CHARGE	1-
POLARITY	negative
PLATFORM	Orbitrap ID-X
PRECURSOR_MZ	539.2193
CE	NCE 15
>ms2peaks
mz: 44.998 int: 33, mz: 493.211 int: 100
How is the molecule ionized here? [M+HCOO]-. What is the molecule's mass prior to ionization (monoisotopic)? 494.2206. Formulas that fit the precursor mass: C25H35ClF4O3 (0.0 ppm), C19H41F2N2O4PS2 (-0.5 ppm), C31H30N2O4 (+1.1 ppm), C18H35ClF4N6OS (-1.4 ppm), C23H35ClN6O2S (-4.0 ppm); 141 CHNOPSFCl formulas within 5 ppm. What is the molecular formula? C31H30N2O4. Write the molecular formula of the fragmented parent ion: C32H31N2O6-. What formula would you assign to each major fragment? 493.211 C31H29N2O4-. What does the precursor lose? CH2O2 (formic acid from the adduct) to 493.211. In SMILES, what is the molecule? Cc1ccc(C(NC(=O)Cc2ccc3oc(C(O)c4c(C)noc4C)cc3c2)c2ccccc2)c(C)c1.
